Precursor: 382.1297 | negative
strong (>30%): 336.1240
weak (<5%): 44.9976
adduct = [M+HCOO]-
formula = C20H19NO4
fragments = 336.1240 C20H18NO4-
neutral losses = CH2O2 (formic acid from the adduct) to 336.1240
groups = amide; methoxy; benzene ring
smiles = COc1cc(C(=O)Nc2ccc3ccccc3c2)cc(OC)c1OC
name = 3,4,5-trimethoxy-N-(2-naphthyl)benzamide
instrument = Orbitrap ID-X
collision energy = 15% (normalized)
